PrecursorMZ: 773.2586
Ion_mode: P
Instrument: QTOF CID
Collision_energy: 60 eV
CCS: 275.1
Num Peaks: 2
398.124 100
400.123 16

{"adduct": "[2M+Na]+", "neutral_mass": "375.1350", "formula": "C19H22ClN3O3", "fragments": "398.124 C19H22ClN3NaO3+"}
